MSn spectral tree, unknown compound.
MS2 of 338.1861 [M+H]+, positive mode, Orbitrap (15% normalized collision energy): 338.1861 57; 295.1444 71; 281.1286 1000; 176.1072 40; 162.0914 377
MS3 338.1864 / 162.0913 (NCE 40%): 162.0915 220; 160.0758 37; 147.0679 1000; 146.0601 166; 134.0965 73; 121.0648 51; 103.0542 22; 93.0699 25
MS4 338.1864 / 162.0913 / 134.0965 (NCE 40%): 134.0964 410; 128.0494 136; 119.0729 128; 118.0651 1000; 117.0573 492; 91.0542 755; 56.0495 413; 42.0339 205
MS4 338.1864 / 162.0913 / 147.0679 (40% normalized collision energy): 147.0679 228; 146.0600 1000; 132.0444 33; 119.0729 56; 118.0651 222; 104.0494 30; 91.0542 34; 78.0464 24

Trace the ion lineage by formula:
C20H24N3O2+, minus C10H12N2O gives C10H12NO+, minus CO gives C9H12N+
C20H24N3O2+, minus C10H12N2O gives C10H12NO+, minus CH3 gives C9H9NO+
Formula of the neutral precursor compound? C20H23N3O2
Class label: Indoles and derivatives / Pyrroloindoles
Best-matching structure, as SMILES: O=C(Nc1ccccc1)Oc1ccc2c(c1)C1(C)CCN(C)C1N2C
Identify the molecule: Phenserine
